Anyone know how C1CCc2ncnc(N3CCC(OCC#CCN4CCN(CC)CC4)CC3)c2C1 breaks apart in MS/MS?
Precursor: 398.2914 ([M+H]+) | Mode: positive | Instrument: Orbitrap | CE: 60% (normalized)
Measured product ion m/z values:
above 30% of base peak: 162.103 [C9H12N3+] 232.144 [C13H18N3O+] 286.192 [C17H24N3O+]
5-30%: 70.065 [C4H8N+] 84.081 [C5H10N+] 127.123 [C7H15N2+] 188.118 [C11H14N3+] 216.150 [C13H18N3+]
